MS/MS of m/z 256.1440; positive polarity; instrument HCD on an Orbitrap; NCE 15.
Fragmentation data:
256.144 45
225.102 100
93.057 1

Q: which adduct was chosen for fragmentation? [M+H]+
Which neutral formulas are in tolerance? C7H21N5O3S (+0.8 ppm), C15H17N3O (-1.7 ppm), C7H19ClFN7 (-2.8 ppm), C10H17F4N3 (+3.4 ppm), C8H14FN9 (+4.3 ppm)
Candidate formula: C15H17N3O
Identify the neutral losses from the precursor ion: CH5N (methylamine) to 225.102
Groups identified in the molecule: amide, aniline nitrogen, benzene ring, pyridine
What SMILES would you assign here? C(Nc1cc(C(=O)NC)ccc1C)c1ccncc1
